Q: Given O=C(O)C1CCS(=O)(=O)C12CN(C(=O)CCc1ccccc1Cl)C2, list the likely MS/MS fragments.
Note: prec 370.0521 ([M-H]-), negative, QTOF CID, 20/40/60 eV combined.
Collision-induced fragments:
Large [>30%]: m/z 326.0632 [C15H17ClNO3S-], 370.0535 [C16H17ClNO5S-], 262.1015 [C15H17ClNO-]
Medium [5-30%]: m/z 304.0754 [C16H15ClNO3-], 260.0852 [C15H15ClNO-], 306.0906 [C16H17ClNO3-], 160.0436 [C6H10NO2S-], 276.0801 [C15H15ClNO2-]
Small [<5%]: m/z 165.0113 [C9H6ClO-], 63.9628 [O2S-], 244.0910 [C15H15ClN-], 182.0377 [C9H9ClNO-]
Collision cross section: 180.0
